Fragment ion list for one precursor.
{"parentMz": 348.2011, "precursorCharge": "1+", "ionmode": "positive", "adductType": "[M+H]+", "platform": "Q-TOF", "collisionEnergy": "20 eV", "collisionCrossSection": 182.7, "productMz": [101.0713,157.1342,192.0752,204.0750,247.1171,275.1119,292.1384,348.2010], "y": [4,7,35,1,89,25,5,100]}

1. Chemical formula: C15H24F3N5O
2. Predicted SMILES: CC(NCc1nnc2n1CC(C(F)(F)F)CC2)C(=O)NC(C)(C)C
